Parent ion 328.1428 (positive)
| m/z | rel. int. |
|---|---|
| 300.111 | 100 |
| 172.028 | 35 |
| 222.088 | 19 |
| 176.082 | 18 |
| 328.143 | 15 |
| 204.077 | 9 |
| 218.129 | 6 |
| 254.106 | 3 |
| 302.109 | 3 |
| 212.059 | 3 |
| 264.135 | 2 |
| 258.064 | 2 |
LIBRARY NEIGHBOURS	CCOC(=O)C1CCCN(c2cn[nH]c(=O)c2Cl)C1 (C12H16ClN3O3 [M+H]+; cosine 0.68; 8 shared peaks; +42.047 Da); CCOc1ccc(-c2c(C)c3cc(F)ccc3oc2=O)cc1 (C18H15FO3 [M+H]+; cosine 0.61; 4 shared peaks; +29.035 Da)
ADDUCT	[M+H]+
FORMULA	C15H22ClN3O3
FRAGMENTS	300.111 C13H19ClN3O3+; 222.088 C10H12N3O3+; 172.028 C6H7ClN3O+
RDBE	6
SMILES	CCOC(=O)C1(C(C)C)CCN(c2cnn(C)c(=O)c2Cl)C1
INSTRUMENT	Bruker timsTOF Pro 2
COLLISION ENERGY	40 eV
CCS	174.1
